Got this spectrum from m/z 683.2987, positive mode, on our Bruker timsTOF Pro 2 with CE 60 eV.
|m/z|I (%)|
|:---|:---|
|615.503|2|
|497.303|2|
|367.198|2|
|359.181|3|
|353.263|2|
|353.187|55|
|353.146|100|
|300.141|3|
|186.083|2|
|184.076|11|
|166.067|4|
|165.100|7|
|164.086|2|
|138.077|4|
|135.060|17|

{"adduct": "[2M+Na]+", "formula": "C16H21F3N2O2", "smiles": "CC(O)(CNC(=O)c1ccncc1C(F)(F)F)C1CCCCC1"}
